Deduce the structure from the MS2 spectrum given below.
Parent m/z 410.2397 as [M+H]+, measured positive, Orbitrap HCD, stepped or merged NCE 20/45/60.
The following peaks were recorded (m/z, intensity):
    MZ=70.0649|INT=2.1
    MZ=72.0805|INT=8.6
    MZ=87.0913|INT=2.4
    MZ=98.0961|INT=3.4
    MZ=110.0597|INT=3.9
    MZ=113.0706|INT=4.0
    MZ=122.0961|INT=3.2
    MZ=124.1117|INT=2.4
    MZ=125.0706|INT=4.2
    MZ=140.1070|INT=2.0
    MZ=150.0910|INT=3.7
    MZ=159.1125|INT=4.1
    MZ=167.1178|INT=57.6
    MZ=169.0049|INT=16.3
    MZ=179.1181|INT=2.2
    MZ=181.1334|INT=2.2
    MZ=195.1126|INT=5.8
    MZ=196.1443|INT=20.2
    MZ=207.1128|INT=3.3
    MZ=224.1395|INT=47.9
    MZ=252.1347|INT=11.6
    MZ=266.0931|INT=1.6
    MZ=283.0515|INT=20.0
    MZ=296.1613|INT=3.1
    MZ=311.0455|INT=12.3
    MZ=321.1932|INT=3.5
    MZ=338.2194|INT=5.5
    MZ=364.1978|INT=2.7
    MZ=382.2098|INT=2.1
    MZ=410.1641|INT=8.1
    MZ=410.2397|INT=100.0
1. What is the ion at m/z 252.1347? C12H18N3O3+
2. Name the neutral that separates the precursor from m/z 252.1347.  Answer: C7H14N2O2
3. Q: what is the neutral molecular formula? C19H31N5O5
4. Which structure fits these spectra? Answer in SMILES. C1CN(C(=O)CN2C(=O)NC3(CCN(CCC)CC3)C2=O)CCN1C(=O)OCC
